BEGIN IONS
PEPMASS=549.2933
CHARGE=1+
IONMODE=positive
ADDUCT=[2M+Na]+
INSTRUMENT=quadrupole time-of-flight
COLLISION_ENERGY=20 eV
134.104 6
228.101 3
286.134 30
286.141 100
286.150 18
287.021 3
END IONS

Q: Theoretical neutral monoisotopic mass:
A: 263.1521
Q: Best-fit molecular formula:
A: C15H21NO3
Q: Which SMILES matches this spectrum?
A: COc1ccc(C(=O)N2CCCCC2C(C)O)cc1
